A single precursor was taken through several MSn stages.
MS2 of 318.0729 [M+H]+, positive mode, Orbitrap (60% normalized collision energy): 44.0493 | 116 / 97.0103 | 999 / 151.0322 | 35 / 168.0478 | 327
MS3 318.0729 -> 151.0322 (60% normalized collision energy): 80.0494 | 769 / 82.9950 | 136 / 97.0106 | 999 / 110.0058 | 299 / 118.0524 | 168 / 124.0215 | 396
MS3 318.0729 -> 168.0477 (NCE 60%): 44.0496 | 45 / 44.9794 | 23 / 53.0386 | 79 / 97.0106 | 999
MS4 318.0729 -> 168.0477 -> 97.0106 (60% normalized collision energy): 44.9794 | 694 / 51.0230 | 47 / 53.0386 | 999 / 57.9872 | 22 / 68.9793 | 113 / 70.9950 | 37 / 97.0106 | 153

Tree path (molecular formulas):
C15H16N3OS2+ -(C8H9NOS)-> C7H7N2S+
C15H16N3OS2+ -(C7H6N2S)-> C8H10NOS+ -(C3H5NO)-> C5H5S+
formula	C15H15N3OS2
smiles	s1ccc(-c2ccn(CCNC(=O)Cc3cccs3)n2)c1
